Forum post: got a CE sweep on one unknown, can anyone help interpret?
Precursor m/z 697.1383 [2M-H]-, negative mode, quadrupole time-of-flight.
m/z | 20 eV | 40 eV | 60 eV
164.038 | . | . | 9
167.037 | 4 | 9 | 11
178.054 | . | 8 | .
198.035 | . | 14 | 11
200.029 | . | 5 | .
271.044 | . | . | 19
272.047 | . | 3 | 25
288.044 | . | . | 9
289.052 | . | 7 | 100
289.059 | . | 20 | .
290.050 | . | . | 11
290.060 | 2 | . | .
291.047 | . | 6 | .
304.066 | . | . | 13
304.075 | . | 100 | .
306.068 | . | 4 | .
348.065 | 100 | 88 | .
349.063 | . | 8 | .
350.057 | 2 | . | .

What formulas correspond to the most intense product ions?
348.065 C17H15ClNO5-, 304.075 C16H15ClNO3-
Identify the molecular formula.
C17H16ClNO5
Q: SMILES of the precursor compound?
COc1ccc(O)c(C(=O)N(CC(=O)O)Cc2ccc(Cl)cc2)c1
